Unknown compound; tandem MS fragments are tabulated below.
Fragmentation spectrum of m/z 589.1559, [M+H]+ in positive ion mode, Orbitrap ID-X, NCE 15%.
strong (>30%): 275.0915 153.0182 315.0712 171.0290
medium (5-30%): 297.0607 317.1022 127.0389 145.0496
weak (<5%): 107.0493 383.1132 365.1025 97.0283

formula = C28H28O14
smiles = OC1C(Oc2cc(O)c(C(=O)CCc3ccc(O)cc3)c(O)c2)OC(COC(=O)c2cc(O)c(O)c(O)c2)C(O)C1O
